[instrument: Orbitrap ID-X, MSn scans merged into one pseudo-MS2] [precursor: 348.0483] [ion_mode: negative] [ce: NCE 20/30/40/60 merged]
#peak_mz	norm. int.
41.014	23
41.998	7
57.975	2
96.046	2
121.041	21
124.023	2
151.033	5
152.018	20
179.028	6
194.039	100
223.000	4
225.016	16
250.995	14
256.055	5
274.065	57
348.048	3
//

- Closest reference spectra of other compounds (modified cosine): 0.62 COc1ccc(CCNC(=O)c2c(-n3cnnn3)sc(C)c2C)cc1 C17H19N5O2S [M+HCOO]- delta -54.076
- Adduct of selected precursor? [M-H]-
- What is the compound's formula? C15H15N3O3S2
- Major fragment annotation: 250.995 C10H7N2O2S2-, 225.016 C9H9N2OS2-, 223.000 C9H7N2OS2-, 179.028 C8H7N2OS-, 152.018 C7H6NOS-, 151.033 C7H7N2S-, 41.998 CNO-
- Motif-indicating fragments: 41.998 = cyanate
- Molecular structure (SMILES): Cc1sc2nc(SCC(=O)NCc3ccco3)[nH]c(=O)c2c1C
- Putative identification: 2-[(5,6-dimethyl-4-oxo-3,4-dihydrothieno[2,3-d]pyrimidin-2-yl)sulfanyl]-N-(2-furylmethyl)acetamide
